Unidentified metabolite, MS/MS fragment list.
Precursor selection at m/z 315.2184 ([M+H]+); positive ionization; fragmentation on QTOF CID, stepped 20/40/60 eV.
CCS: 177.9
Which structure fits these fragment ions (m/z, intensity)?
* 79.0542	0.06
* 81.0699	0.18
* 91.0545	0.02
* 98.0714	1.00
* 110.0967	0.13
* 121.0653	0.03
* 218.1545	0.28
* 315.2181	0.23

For [M+H]+ the neutral molecule weighs 315.2184 - 1.0073 = 314.2111.
Neutral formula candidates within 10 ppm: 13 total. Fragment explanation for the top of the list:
C18H26N4O +1.5 ppm, 100%
C15H27FN4O2 -2.2 ppm, 84%
C16H31N2O2P -3.8 ppm, 84%
C11H23FN10 +6.4 ppm, 100%
C15H30N4OS -9.3 ppm, 84%
Same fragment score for C18H26N4O and C11H23FN10; reported formula C18H26N4O (error +1.5 ppm, RDBE 8).
Explained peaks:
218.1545 C14H20NO+, loss of C4H7N3
110.0967 C7H12N+, loss of C11H15N3O
98.0714 C4H8N3+, loss of C14H19NO
81.0699 C6H9+, loss of C12H18N4O
79.0542 C6H7+, loss of C12H20N4O
The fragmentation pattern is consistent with c1(CNC2CCCCC2Oc2cccc(C)c2)nnc(C)n1C, formula C18H26N4O.
Configuration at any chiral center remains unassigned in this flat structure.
